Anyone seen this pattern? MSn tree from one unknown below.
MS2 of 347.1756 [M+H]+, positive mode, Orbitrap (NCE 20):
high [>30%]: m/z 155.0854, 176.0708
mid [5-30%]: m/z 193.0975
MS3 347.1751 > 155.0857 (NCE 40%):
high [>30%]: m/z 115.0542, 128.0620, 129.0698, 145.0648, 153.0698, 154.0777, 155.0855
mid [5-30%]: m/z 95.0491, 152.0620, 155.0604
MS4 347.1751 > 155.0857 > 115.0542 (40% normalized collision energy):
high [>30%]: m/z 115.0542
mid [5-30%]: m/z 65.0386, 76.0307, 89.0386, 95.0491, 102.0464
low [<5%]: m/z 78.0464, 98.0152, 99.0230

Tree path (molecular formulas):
C22H23N2O2+ -(C10H12N2O2)-> C12H11+ -(C3H4)-> C9H7+
FORMULA: C22H22N2O2
SMILES: CC(=O)Nc1ccc(C)c(C(=O)NC(C)c2cccc3ccccc23)c1
NAME: PLpro inhibitor
